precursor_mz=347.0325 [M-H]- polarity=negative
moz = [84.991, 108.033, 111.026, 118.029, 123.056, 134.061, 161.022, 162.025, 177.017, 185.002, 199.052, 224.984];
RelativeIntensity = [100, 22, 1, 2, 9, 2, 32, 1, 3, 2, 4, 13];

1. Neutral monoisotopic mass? 348.0392
2. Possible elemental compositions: C13H11F3N2O4S (+1.8 ppm), C17H17O2PS2 (-2.8 ppm), C10H12N4O8S (+6.3 ppm); 139 CHNOPSFCl formulas within 10 ppm
3. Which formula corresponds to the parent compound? C13H11F3N2O4S
4. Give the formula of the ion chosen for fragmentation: C13H10F3N2O4S-
5. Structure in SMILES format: Cn1cc(NS(=O)(=O)c2ccc(OC(F)(F)F)cc2)ccc1=O
6. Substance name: N-(1-methyl-6-oxo-1,6-dihydropyridin-3-yl)-4-(trifluoromethoxy)benzene-1-sulfonamide
7. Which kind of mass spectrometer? Bruker timsTOF Pro 2
8. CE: 60 eV
9. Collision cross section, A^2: 172.2
